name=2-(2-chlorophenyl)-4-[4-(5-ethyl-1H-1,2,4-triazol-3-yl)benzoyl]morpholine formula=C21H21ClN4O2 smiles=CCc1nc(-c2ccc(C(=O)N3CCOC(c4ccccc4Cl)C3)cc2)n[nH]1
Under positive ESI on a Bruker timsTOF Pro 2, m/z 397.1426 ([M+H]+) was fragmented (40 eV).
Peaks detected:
>30% | 200.0825
5-30% | 172.0874,310.1107,397.1432
Ion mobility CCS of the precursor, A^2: 198.8
